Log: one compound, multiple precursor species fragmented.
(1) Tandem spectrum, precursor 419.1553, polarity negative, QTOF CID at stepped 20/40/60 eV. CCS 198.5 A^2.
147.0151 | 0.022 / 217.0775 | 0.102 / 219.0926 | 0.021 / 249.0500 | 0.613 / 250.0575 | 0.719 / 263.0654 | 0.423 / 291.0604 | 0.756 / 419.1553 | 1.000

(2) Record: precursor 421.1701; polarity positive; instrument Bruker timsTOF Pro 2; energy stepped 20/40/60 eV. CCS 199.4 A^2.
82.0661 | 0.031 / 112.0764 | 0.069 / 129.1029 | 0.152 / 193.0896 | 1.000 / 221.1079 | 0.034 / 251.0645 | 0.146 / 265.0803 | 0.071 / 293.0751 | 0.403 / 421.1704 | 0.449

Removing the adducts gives 420.1626 from 419.1553 as [M-H]-, 420.1628 from 421.1701 as [M+H]+.
1. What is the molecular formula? C23H24N4O2S
2. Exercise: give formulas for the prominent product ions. from the [M+H]+ precursor, 293.0751 C17H13N2OS+, 265.0803 C16H13N2S+, 251.0645 C15H11N2S+, 129.1029 C6H13N2O+, 112.0764 C6H10NO+
3. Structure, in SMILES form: NC(=O)C1CCN(C(=O)CSc2nc(-c3ccccc3)c(-c3ccccc3)[nH]2)CC1
